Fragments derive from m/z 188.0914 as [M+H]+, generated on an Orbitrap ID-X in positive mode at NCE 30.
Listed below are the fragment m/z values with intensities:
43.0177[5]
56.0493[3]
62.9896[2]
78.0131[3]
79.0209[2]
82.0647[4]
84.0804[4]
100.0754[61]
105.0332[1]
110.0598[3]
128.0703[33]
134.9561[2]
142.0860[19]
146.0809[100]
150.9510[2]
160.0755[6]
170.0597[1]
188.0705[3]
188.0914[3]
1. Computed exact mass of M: 187.0845
2. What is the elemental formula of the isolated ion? C8H14NO4+
3. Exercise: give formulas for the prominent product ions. 146.0809 C6H12NO3+; 128.0703 C6H10NO2+; 100.0754 C5H10NO+
4. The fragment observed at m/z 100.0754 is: C5H10NO+
5. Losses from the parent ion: C2H2O (ketene) to 146.0809
6. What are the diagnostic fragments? 84.0804 = tetrahydropyridinium (piperidine type)
7. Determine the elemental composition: C8H13NO4
8. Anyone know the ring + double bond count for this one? 3
9. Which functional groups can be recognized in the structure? carboxylic acid; amide; alcohol; piperidine
10. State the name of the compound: 1-acetyl-3-hydroxypiperidine-3-carboxylic acid
11. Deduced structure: CC(=O)N1CCCC(O)(C(=O)O)C1
